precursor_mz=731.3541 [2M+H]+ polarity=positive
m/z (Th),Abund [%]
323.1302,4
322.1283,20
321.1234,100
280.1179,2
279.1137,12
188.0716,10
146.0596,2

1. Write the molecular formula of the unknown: C21H23N3O3
2. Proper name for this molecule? 1-acetyl-N-[5-(ethylcarbamoyl)-2-methylphenyl]-2,3-dihydro-1H-indole-5-carboxamide
3. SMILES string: CCNC(=O)c1ccc(C)c(NC(=O)c2ccc3c(c2)CCN3C(C)=O)c1
4. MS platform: Bruker timsTOF Pro 2
5. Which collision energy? 60 eV
6. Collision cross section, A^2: 262.9
